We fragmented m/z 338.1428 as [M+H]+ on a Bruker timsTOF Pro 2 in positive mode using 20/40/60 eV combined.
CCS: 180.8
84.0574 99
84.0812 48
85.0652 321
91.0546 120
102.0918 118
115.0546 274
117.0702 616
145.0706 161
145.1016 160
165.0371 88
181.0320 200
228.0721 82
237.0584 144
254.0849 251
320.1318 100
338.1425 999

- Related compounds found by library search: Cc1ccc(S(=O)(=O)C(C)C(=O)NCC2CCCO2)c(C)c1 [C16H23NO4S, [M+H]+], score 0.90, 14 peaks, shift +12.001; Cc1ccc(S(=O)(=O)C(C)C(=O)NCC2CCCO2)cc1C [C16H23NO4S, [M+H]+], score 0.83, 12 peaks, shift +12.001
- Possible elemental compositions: C10H20F5N5S (-1.3 ppm), C17H23NO4S (+2.2 ppm), C14H19N5O5 (-9.2 ppm); 50 CHNOPSFCl formulas within 10 ppm
- Formula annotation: C17H23NO4S
- Give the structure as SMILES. CC(C(=O)NCC1CCCO1)S(=O)(=O)c1ccc2c(c1)CCC2
